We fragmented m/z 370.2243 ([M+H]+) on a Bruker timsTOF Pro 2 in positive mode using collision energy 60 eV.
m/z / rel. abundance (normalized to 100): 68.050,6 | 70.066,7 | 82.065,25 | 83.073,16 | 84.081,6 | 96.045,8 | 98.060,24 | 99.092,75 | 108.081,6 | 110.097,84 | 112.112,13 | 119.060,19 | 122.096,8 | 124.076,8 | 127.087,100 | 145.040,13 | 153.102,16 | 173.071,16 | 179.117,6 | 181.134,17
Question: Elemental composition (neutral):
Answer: C20H27N5O2
Question: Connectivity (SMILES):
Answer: c1nc2ccccc2n1CCC(=O)NC1CCN(C2CCN(C)C2=O)CC1
